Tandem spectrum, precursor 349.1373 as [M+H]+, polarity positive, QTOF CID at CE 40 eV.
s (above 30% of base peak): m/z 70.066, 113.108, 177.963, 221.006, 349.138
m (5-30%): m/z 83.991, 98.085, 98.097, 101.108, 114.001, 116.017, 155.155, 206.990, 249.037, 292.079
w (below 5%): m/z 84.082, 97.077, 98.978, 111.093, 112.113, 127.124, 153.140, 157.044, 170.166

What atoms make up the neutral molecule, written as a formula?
C13H24N4O3S2
What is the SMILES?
COc1cc(S(=O)(=O)NC(C)CCN2CCN(C)CC2)sn1
Proper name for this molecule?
3-methoxy-N-[4-(4-methylpiperazin-1-yl)butan-2-yl]-1,2-thiazole-5-sulfonamide
